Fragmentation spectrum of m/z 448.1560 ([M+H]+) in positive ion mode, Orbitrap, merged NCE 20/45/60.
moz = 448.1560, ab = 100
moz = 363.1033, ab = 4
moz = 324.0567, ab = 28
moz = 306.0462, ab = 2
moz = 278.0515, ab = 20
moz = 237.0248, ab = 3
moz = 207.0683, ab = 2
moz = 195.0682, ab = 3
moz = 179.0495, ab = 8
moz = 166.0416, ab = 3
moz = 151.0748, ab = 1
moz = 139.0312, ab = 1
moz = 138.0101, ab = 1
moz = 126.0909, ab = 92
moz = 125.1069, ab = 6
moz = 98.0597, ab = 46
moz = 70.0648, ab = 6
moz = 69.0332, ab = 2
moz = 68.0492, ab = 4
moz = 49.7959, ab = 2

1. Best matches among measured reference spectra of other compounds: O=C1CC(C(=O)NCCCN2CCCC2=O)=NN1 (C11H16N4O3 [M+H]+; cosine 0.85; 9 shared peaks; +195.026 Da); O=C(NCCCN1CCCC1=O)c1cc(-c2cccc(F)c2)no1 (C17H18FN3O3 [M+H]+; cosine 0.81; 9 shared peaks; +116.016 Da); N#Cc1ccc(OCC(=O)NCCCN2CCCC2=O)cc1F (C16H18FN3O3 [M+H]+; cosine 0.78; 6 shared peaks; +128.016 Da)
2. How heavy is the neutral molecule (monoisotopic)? 447.1496
3. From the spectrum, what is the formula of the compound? C21H26ClN5O2S
4. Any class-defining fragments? 70.0648 = pyrrolinium (proline/pyrrolidine immonium)
5. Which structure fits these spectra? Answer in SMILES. c1cc(N2CCN(c3nc(C(=O)NCCCN4CCCC4=O)cs3)CC2)ccc1Cl
6. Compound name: 2-[4-(4-chlorophenyl)piperazin-1-yl]-N-[3-(2-oxopyrrolidin-1-yl)propyl]-1,3-thiazole-4-carboxamide
